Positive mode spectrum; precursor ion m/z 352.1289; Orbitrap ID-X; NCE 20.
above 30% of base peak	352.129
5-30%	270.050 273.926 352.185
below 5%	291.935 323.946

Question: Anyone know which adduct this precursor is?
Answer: [M+H]+
Question: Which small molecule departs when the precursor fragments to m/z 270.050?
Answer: C6H10
Question: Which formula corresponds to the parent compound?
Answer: C17H19F2N3OS
Question: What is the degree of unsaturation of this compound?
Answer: 9
Question: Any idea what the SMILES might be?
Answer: c1(F)cc(F)ccc1NC(=O)c1sc(NC2CCCCC2)nc1C
